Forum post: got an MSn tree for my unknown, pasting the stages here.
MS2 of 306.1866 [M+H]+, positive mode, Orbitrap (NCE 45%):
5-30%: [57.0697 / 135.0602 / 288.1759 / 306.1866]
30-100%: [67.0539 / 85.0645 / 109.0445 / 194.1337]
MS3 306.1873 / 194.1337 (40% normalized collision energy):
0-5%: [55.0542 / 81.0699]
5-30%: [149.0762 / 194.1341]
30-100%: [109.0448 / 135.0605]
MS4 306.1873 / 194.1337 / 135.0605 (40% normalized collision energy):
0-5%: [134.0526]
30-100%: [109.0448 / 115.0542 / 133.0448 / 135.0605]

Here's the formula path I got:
C18H25FNO2+, minus C6H8O2 gives C12H17FN+, minus C3H9N gives C9H8F+
FORMULA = C18H24FNO2
SMILES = O=C(C1CCOCC1)N1CCCCC(c2ccc(F)cc2)C1
